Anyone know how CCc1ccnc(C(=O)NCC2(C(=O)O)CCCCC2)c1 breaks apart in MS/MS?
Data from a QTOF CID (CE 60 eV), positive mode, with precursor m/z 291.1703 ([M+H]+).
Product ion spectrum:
> peak 106.065 I=100 C7H8N+
> peak 79.054 I=23 C6H7+
> peak 77.039 I=23 C6H5+
> peak 95.085 I=7 C7H11+
> peak 67.054 I=5 C5H7+
> peak 93.070 I=2 C7H9+
CCS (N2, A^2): 173.1
